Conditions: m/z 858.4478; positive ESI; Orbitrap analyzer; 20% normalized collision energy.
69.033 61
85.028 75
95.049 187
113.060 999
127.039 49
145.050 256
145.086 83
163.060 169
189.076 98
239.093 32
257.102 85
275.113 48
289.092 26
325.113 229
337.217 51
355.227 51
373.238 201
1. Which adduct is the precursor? [M+NH4]+
2. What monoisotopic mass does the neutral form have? 840.4144
3. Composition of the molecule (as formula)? C42H64O17
4. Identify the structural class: Steroids and steroid derivatives / Steroidal glycosides
5. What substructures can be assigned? lactone, alcohol, methoxy, glycoside, steroid-type tetracycle
6. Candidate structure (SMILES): COC1CC(OC2CCC3(C)C(=CCC4C3CCC3(C)C(C5=CC(=O)OC5)CCC43O)C2)OC(C)C1OC1OC(COC2OC(CO)C(O)C(O)C2O)C(O)C(O)C1O
